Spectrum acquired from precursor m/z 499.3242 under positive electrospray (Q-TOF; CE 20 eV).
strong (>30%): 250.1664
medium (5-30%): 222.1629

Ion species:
[2M+H]+
What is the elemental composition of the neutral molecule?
C12H19N5O
For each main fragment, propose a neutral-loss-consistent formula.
250.1664 C12H20N5O+
Anyone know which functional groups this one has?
amide, primary amine, piperidine
SMILES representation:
NC1CCCN(C(=O)Cn2cc(C3CC3)nn2)C1
